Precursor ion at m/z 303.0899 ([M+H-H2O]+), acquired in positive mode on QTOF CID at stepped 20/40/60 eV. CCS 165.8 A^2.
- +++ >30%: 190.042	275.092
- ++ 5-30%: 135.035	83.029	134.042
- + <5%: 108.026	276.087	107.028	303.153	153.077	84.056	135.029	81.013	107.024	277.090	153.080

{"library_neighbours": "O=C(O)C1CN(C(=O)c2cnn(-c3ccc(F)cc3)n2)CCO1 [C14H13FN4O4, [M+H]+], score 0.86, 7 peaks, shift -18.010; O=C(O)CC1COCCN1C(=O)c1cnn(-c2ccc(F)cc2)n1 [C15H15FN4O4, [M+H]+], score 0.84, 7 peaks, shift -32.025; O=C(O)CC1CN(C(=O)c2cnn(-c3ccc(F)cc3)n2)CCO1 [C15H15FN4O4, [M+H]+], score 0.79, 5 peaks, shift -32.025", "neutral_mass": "320.0921", "formula": "C14H13FN4O4", "fragments": "275.092 C13H12FN4O2+, 190.042 C9H5FN3O+, 153.077 C6H9N4O+", "smiles": "O=C(O)C1COCCN1C(=O)c1cnn(-c2ccc(F)cc2)n1"}
